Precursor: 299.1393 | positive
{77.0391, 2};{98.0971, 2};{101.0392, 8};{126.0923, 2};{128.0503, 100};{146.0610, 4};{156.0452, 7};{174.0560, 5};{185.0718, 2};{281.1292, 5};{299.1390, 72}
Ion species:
[M+H]+
Formula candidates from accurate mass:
C17H18N2O3 (+0.9 ppm), C14H19FN2O4 (-2.9 ppm), C9H23ClN6OS (-7.5 ppm); 34 CHNOPSFCl formulas within 10 ppm
What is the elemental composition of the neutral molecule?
C17H18N2O3
Fragmentation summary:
281.1292 C17H17N2O2+, 156.0452 C10H6NO+, 128.0503 C9H6N+
What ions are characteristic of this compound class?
77.0391 = phenyl
Predicted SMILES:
CC1CCC(C(=O)O)CN1C(=O)c1ccc2ccccc2n1
Instrument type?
Bruker timsTOF Pro 2
Collision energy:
20/40/60 eV combined
Collision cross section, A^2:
164.9
